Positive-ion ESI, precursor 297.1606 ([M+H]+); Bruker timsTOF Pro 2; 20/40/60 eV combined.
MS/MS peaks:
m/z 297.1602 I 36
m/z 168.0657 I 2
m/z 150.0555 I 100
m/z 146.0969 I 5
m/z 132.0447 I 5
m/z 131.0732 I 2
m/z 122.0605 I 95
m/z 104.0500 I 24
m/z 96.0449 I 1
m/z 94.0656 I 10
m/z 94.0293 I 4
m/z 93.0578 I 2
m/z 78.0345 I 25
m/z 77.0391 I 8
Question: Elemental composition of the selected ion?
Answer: C18H21N2O2+
Question: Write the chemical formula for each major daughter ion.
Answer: 150.0555 C8H8NO2+, 122.0605 C7H8NO+, 104.0500 C7H6N+, 94.0656 C6H8N+, 78.0345 C5H4N+
Question: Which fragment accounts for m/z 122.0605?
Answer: C7H8NO+
Question: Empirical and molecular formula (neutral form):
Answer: C18H20N2O2
Question: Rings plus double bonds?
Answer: 10
Question: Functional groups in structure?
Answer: amide, benzene ring, pyridine
Question: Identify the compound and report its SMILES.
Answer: CCOc1cccnc1C(=O)N1CCc2cc(C)c(C)cc21
